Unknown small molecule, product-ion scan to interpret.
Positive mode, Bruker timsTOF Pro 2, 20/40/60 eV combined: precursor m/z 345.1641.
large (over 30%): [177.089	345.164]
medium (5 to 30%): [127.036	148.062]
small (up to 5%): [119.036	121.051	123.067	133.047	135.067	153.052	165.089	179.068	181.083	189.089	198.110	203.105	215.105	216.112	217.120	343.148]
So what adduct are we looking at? [M+H]+. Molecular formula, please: C17H18F2N6. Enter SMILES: Cn1ncc2c(N)nc(N3CCC(Cc4ccc(F)c(F)c4)C3)nc21.
